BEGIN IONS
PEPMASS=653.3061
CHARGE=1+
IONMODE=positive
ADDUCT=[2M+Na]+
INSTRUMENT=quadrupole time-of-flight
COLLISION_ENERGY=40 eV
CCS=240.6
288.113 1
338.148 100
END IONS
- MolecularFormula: C17H21N3O3
- Ion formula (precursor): C34H42N6NaO6+
- Peak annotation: 338.148 C17H21N3NaO3+
- Total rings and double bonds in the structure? 9
